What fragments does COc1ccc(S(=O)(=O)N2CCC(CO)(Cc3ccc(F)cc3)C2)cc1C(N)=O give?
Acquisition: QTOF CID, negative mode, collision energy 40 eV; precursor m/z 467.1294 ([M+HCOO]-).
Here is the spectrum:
(135.0323,98)
(149.0776,44)
(155.9900,44)
(170.9987,47)
(171.0105,77)
(186.0229,326)
(198.9939,41)
(214.0184,65)
(229.0298,130)
(348.1078,89)
(378.1146,61)
(389.0955,65)
(407.1081,999)
(421.1241,53)
